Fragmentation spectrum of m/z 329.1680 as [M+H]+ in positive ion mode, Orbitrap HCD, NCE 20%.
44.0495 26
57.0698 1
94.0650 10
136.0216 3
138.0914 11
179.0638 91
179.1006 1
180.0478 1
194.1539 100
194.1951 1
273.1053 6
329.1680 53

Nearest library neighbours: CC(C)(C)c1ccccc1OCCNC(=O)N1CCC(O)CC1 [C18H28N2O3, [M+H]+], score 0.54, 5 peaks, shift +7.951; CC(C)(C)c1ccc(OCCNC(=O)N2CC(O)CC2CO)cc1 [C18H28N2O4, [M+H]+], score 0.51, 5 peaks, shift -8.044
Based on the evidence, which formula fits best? C19H24N2OS
Which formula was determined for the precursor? C19H25N2OS+
Report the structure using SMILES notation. CC(C)(C)c1ccc(OCCNC(=S)Nc2ccccc2)cc1
